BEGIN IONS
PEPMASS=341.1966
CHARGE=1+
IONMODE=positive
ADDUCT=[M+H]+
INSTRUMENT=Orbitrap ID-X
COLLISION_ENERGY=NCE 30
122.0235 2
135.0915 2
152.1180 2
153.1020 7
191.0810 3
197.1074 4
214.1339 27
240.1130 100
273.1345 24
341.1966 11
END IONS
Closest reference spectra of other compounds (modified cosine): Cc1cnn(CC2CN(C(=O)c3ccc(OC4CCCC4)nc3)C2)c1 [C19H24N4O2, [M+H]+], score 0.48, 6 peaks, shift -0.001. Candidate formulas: C11H28N6O4S (+0.1 ppm), C15H29FO7 (-1.2 ppm), C19H24N4O2 (-1.8 ppm), C11H26ClFN8O (-2.6 ppm), C12H21FN10O (+2.8 ppm); 19 CHNOPSFCl formulas within 5 ppm. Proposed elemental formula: C19H24N4O2. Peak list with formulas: 273.1345 C14H17N4O2+; 240.1130 C14H14N3O+; 214.1339 C13H16N3+; 197.1074 C13H13N2+; 153.1020 C8H13N2O+. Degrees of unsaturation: 10. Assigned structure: O=C(NCC1CCCO1)N1CCC(c2ccc3cccnc3n2)CC1.
